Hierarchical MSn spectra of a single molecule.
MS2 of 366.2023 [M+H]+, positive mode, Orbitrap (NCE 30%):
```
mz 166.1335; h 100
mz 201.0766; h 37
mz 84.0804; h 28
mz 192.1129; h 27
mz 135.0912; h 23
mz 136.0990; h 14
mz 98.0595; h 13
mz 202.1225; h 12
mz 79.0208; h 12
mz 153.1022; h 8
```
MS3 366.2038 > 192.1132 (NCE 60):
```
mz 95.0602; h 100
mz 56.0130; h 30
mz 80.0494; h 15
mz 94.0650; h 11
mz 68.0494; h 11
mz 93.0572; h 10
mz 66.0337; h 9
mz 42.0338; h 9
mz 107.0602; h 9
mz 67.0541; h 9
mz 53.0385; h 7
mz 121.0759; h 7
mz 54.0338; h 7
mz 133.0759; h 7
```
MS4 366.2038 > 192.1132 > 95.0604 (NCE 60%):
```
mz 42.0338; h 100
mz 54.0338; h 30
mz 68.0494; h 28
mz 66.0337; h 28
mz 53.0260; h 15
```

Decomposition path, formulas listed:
C19H24N7O+ -(C9H10N4)-> C10H14N3O+ -(C5H7NO)-> C5H7N2+
State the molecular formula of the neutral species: C19H23N7O. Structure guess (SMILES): Cc1[nH]ncc1C1CCN(C(=O)Nc2cccc(-c3ncn(C)n3)c2)CC1.
